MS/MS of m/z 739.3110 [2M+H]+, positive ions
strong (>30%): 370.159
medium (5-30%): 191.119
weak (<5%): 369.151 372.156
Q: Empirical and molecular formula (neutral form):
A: C20H23N3O2S
Q: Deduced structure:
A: CC(C)C(=O)Nc1ccc(NCC(=O)N2CCSc3ccccc32)cc1
Q: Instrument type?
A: Bruker timsTOF Pro 2
Q: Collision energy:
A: 20 eV
Q: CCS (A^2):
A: 274.0
